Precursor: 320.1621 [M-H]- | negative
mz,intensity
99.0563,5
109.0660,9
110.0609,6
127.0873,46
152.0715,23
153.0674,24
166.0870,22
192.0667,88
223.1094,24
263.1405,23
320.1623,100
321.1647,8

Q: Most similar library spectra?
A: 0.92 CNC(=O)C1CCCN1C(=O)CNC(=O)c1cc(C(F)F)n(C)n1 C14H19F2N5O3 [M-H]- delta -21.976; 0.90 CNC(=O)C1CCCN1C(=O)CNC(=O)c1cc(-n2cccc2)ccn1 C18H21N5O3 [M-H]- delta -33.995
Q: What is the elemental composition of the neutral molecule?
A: C16H23N3O4
Q: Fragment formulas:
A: 263.1405 C14H19N2O3-, 223.1094 C11H15N2O3-, 192.0667 C10H10NO3-, 166.0870 C9H12NO2-, 153.0674 C7H9N2O2-, 152.0715 C8H10NO2-, 127.0873 C6H11N2O-, 109.0660 C7H9O-
Q: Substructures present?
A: amide, pyrrolidine, furan
Q: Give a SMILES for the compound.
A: CCCc1occc1C(=O)NCC(=O)N1CCCC1C(=O)NC
Q: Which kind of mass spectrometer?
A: Bruker timsTOF Pro 2
Q: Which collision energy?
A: 20/40/60 eV combined
Q: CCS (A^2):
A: 176.7
